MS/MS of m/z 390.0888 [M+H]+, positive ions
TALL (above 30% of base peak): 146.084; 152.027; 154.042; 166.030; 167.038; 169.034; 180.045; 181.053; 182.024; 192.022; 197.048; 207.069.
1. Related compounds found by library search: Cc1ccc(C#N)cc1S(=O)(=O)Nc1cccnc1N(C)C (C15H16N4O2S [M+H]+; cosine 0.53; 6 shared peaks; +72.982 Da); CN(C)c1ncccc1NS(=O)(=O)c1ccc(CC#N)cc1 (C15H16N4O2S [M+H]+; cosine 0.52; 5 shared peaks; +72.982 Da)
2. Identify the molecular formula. C18H17Cl2N5O
3. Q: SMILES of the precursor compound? Cc1c(C(=O)Nc2cccc(Cl)c2N(C)C)nnn1-c1ccccc1Cl
4. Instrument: Bruker timsTOF Pro 2
5. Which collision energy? 40 eV
6. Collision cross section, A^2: 191.6
